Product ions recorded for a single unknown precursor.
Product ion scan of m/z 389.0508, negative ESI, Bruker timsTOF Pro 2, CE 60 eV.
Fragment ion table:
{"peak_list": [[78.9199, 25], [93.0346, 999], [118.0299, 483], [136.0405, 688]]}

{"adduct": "[M-H]-", "neutral_mass": "390.0579", "precursor_ion": "C18H18BrN2O3-", "fragments": "136.0405 C7H6NO2-, 118.0299 C7H4NO-, 93.0346 C6H5O-", "diagnostic_ions": "78.9199 = bromide", "formula": "C18H19BrN2O3", "rdbe": "10", "groups": "amide; benzene ring; aryl bromide", "smiles": "CCC(NC(=O)COc1ccc(C(N)=O)cc1)c1ccc(Br)cc1"}
